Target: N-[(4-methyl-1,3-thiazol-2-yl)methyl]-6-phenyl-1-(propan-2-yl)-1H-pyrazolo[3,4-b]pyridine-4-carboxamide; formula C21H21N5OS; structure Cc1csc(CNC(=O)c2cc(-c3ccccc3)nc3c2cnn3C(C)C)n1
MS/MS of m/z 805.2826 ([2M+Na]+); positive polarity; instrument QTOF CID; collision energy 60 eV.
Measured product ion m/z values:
big peaks [above 30% of base peak] | 414.1355
mid-size peaks [5-30%] | 264.1138 350.1059 112.0221
Ion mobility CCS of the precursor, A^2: 267.8
